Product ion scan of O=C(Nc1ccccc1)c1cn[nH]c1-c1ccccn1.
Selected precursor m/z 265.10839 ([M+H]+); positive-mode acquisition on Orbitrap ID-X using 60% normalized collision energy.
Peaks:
Intense (over 30%): 116.04921 172.05057. Moderate (5 to 30%): 77.03826 89.03825 95.04881 96.04407 105.04443 134.05988 144.04423. Faint (up to 5%): 51.02273 68.01277 247.09839.
